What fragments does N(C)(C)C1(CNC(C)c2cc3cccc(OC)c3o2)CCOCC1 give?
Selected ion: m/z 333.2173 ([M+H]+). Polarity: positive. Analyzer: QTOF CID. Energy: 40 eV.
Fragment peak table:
91.055	62	C7H7+
97.065	74	C6H9O+
115.055	28	C9H7+
117.071	26	C9H9+
132.057	30	C9H8O+
142.123	43	C8H16NO+
144.057	31	C10H8O+
147.081	56	C10H11O+
160.052	77	C10H8O2+
175.076	999	C11H11O2+
